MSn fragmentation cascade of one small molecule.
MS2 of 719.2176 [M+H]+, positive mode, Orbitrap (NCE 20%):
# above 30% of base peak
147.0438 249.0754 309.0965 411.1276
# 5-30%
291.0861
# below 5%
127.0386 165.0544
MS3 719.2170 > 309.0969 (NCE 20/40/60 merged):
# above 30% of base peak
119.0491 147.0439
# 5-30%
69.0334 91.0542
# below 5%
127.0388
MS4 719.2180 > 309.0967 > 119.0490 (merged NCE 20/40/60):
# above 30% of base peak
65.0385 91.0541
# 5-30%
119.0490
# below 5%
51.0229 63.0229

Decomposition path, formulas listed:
C34H39O17+ -(C19H22O10)-> C15H17O7+ -(C7H10O6)-> C8H7O+
- Molecular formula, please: C34H38O17
- Which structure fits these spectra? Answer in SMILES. C1(O)C(O)C(CO)OC(Oc2cc(OC3OC(CO)C(O)C(O)C3O)cc(C)c2-c2cc(OC)cc(=O)o2)C1OC(=O)C=Cc1ccc(O)cc1
- What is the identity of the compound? Aloenin B
